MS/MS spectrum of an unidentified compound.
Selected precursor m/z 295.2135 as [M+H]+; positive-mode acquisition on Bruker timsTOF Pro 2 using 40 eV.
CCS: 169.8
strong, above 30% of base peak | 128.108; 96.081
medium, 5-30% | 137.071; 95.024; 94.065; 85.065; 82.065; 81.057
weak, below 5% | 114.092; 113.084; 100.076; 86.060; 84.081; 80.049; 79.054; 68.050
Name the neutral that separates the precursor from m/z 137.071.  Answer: C8H18N2O. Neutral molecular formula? C15H26N4O2. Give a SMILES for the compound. COC1CC(CN(C)C(=O)c2ccn(C(C)C)n2)N(C)C1.
